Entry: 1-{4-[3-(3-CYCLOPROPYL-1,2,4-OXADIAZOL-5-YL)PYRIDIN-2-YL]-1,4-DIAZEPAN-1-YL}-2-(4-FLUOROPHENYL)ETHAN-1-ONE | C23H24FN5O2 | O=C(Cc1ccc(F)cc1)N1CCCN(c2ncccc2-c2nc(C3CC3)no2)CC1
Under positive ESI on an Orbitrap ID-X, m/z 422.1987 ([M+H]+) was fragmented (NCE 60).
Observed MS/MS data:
         Product m/z    RelativeIntensity                  ion
              58.065                  240               C3H8N+
             109.044                  678               C7H6F+
             133.039                  216
             147.055                  726
             159.055                  131
             161.071                  999
             165.066                  100
             175.087                   86           C10H11N2O+
             179.082                   69
             180.082                  115           C10H11FNO+
             194.098                   90           C11H13FNO+
             229.109                  147
